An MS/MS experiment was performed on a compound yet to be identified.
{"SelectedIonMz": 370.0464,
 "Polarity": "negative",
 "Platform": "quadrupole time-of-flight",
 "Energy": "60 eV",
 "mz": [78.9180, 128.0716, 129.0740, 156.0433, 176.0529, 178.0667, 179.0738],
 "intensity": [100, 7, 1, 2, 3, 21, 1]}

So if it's [M-H]-, the molecule itself is 370.0464 + 1.0073 = 371.0537 Da.
Allowing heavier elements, C16H19BrFNO3 fits at +1.2 ppm (RDBE 7).
Fragment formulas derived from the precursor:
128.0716 C6H10NO2-, loss of C10H8BrFO
78.9180 Br-, loss of C16H18FNO3; bromide
So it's CC(Cc1ccc(F)c(Br)c1)C(=O)N1CCCC(C(=O)O)C1, which fits C16H19BrFNO3.
